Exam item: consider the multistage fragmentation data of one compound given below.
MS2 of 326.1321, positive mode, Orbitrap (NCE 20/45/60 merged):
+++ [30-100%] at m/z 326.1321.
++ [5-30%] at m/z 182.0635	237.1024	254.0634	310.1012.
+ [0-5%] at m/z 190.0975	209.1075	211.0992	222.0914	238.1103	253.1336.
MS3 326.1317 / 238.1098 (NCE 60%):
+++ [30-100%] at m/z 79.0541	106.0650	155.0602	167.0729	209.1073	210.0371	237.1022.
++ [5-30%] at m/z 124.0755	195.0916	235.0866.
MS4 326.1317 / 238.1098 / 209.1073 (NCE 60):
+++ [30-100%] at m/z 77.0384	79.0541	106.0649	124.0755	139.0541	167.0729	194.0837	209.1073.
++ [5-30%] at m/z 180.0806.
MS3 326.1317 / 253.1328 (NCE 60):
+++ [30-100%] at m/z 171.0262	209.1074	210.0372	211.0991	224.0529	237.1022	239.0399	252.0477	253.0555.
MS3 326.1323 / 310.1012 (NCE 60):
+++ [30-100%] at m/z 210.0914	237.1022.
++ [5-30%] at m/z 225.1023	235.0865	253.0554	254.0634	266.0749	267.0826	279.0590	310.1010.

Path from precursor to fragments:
C18H20N3OS+, minus CH4 gives C17H16N3OS+
Determine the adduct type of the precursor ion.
[M+H]+
Q: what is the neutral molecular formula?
C18H19N3OS
What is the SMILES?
CNc1nc(-c2ccccc2)c(-c2ncc(C)c(OC)c2C)s1
Chemical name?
N-[5-(4-methoxy-3,5-dimethyl-2-pyridinyl)-4-phenyl-1,3-thiazol-2-yl]-N-methylamine
